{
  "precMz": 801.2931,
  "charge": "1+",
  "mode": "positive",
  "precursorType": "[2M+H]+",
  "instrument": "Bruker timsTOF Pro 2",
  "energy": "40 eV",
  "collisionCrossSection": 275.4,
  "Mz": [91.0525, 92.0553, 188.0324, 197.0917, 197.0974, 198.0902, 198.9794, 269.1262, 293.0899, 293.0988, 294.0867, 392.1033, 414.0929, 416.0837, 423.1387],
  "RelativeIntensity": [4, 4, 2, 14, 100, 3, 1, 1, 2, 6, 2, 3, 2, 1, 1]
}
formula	C24H20N2O4
precursor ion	C48H41N4O8+
fragments	198.0902 C13H12NO+, 197.0974 C14H13O+, 91.0525 C7H7+
rdbe	16
smiles	COc1ccccc1C(NC(=O)c1ccc2c(c1)C(=O)N(C)C2=O)c1ccccc1
